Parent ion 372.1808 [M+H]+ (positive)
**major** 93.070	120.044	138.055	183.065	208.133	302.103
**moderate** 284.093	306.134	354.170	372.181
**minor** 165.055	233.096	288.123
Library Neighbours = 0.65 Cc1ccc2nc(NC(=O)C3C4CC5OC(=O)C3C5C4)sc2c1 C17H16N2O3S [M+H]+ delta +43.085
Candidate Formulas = C21H25NO5 (+0.7 ppm), C22H29NS2 (-1.7 ppm), C16H25F4NO4 (+4.2 ppm), C16H26ClF4N3 (-4.4 ppm); 28 CHNOPSFCl formulas within 5 ppm
Formula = C21H25NO5
Fragments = 208.133 C12H18NO2+; 138.055 C7H8NO2+; 120.044 C7H6NO+
Groups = ester, lactone, amide, benzene ring
Smiles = N(C(=O)C1C2CC3OC(=O)C1C3C2)c1ccc(C(=O)OCCCCC)cc1
Instrument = Orbitrap ID-X
Collision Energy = 20% (normalized)
